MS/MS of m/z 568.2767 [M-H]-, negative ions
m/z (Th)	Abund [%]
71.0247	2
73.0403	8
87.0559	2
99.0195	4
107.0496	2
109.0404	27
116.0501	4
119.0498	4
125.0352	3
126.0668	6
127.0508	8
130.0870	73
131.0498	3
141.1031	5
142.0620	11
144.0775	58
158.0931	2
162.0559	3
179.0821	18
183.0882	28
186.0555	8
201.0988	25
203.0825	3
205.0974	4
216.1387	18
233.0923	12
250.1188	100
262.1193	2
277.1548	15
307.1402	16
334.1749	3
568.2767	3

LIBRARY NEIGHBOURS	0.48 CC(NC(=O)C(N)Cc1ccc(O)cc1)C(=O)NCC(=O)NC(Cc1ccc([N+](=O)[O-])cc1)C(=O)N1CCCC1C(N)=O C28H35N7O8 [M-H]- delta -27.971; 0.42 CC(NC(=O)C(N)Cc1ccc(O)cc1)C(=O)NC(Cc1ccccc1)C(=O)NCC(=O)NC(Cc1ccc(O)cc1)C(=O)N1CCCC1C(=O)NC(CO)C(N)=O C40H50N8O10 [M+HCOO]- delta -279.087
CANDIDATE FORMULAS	C29H39N5O7 (-1.7 ppm), C28H37F2N9S (-3.7 ppm), C26H42F3NO9 (+4.9 ppm); 158 CHNOPSFCl formulas within 5 ppm
FORMULA	C29H39N5O7
CLASS	Organic acids and derivatives > Carboxylic acids and derivatives > Amino acids, peptides, and analogues
GROUPS	carboxylic acid, amide, phenol, primary amine, benzene ring
NAME	DADLE
SMILES	CC(C)CC(NC(=O)C(Cc1ccccc1)NC(=O)CNC(=O)C(C)NC(=O)C(N)Cc1ccc(O)cc1)C(=O)O
INSTRUMENT	Orbitrap ID-X
COLLISION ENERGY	NCE 45
